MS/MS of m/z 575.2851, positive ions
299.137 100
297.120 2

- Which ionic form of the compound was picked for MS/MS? [2M+Na]+
- Anyone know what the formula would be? C15H20N2O3
- Precursor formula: C30H40N4NaO6+
- Identify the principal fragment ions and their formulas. 299.137 C15H20N2NaO3+
- Number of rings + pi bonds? 7
- Instrument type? Bruker timsTOF Pro 2
- Collision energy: 20 eV
- CCS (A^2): 242.4
